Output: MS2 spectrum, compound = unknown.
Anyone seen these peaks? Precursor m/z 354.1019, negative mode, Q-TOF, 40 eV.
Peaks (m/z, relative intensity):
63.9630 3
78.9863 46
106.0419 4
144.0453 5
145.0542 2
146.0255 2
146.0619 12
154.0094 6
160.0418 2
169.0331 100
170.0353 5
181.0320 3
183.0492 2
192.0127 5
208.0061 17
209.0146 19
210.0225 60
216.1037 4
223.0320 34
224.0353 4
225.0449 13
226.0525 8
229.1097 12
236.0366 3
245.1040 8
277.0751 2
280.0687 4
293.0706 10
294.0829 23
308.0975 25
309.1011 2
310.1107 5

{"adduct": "[M-H]-", "neutral_mass": "355.1090", "precursor_ion": "C16H20NO6S-", "fragments": "308.0975 C15H18NO4S-, 294.0829 C14H16NO4S-, 223.0320 C10H9NO3S-, 210.0225 C9H8NO3S-, 208.0061 C9H6NO3S-, 169.0331 C8H9O2S-, 146.0619 C9H8NO-, 78.9863 CH3O2S-", "neutral_losses": "CH2O2 (formic acid (or H2O + CO)) to 308.0975; C2H4O2 (acetic acid) to 294.0829", "formula": "C16H21NO6S", "rdbe": "7", "groups": "carboxylic acid, amide, sulfone, benzene ring", "smiles": "Cc1ccc(S(C)(=O)=O)cc1C(=O)N(CC(=O)O)C1CCOCC1", "name": "2-[1-(5-methanesulfonyl-2-methylphenyl)-N-(oxan-4-yl)formamido]acetic acid"}
